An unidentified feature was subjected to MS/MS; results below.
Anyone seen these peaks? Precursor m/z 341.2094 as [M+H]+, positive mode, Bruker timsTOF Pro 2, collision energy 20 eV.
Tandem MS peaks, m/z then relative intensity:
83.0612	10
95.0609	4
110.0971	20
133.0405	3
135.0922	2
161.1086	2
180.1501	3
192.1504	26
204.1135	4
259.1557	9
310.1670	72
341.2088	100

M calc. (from [M+H]+): 341.2094 - 1.0073 = 340.2021 Da
10 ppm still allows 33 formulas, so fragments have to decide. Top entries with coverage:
C15H25FN6O2 -0.5 ppm, 88%
C10H26ClFN10 +2.0 ppm, 88%
C16H29N4O2P -2.0 ppm, 88%
C18H24N6O +2.8 ppm, 92%
The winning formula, C18H24N6O, shows a +2.8 ppm deviation and RDBE 10.
Peak-by-peak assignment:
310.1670 C17H20N5O+, loss of methylamine (CH5N)
259.1557 C14H19N4O+, loss of C4H6N2
204.1135 C11H14N3O+, loss of C7H11N3
192.1504 C11H18N3+, loss of C7H7N3O
110.0971 C7H12N+, loss of C11H13N5O
95.0609 C5H7N2+, loss of C13H18N4O
83.0612 C4H7N2+, loss of C14H18N4O
The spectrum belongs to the C18H24N6O compound CN1CCCC(CNC(=O)c2cc(C#N)cn2C)C1c1cncn1C.
